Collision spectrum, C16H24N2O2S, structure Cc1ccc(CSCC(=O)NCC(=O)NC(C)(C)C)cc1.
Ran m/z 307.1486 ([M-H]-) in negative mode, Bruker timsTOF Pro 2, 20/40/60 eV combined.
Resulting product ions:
```
73.0389 <2>
113.0731 <2>
117.0344 <3>
129.1035 <100>
171.1142 <56>
273.1613 <61>
307.1500 <22>
```
Ion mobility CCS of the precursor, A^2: 177.7
